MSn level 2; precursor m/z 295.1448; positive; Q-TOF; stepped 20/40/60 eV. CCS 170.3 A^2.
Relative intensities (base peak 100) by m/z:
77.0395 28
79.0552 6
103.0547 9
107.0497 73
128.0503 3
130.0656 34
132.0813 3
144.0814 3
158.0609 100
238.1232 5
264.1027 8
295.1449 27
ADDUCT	[M+H]+
FORMULA	C18H18N2O2
SMILES	CN(Cc1cccc(O)c1)C(=O)c1cccc2c1ccn2C
